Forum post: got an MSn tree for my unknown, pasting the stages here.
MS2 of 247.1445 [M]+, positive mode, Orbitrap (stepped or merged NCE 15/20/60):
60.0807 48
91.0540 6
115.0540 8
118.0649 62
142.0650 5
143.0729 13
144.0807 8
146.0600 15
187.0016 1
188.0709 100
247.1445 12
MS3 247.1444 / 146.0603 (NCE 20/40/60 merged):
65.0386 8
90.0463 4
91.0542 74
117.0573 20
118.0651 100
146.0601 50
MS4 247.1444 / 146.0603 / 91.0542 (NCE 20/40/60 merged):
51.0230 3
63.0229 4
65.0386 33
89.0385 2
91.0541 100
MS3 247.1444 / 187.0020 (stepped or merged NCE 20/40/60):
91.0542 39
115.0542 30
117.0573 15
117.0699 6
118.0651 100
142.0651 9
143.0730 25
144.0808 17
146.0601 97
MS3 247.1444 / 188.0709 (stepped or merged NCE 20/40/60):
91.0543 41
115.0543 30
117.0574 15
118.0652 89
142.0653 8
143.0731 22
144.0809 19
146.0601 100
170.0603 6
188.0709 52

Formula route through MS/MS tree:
C14H19N2O2+, minus C3H9N gives C11H10NO2+
formula: C14H19N2O2+
class: Carboxylic acids and derivatives / Amino acids, peptides, and analogues
np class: Alkaloids; Tryptophan alkaloids
name: Hypaphorine
smiles: [nH]1cc(CC(C(=O)O)[N+](C)(C)C)c2ccccc12
